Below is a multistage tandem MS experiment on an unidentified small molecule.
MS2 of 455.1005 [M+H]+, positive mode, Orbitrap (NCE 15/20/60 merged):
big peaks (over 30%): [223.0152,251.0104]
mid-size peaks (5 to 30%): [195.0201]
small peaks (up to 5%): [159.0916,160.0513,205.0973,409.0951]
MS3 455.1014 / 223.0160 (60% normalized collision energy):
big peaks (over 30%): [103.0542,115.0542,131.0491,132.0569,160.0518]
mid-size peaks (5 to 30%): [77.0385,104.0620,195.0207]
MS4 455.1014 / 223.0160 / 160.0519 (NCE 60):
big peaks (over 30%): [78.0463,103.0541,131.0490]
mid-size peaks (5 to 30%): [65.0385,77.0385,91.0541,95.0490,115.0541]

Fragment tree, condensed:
C23H20ClN2O6+, minus C12H12N2O3 gives C11H8ClO3+, minus CClO gives C10H8O2+
Formula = C23H19ClN2O6
Smiles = Cc1c(CC(=O)NC(Cc2c[nH]c3ccccc23)C(=O)O)c(=O)oc2cc(O)c(Cl)cc12
